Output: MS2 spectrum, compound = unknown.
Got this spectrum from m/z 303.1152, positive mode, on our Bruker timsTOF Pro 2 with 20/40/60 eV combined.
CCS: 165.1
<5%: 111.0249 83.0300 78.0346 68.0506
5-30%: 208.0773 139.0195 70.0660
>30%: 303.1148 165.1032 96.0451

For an [M+H]+ ion, the uncharged species has mass 303.1152 - 1.0073 = 302.1079 Da.
The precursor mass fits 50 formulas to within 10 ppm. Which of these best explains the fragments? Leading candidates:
C13H16F2N2O4 +0.4 ppm, 100%
C9H15FN8OS +1.9 ppm, 100%
C16H15FN2O3 +4.1 ppm, 100%
C11H16ClFN6O +7.0 ppm, 100%
C13H19FN2O3S -7.0 ppm, 100%
While C16H15FN2O3 and C13H16F2N2O4 explain an equal share of the peaks, the assignment goes to C16H15FN2O3 (+4.1 ppm, RDBE 10).
Fragment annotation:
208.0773 C11H11FNO2+, loss of C5H5NO
139.0195 C7H4FO2+, loss of C9H12N2O
83.0300 C5H4F+, loss of C11H12N2O3
70.0660 C4H8N+, loss of C12H8FNO3; pyrrolinium (proline/pyrrolidine immonium)
The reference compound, O=C(c1ccc(F)cc1O)N1CCC(Oc2cccnc2)C1, has the formula C16H15FN2O3.
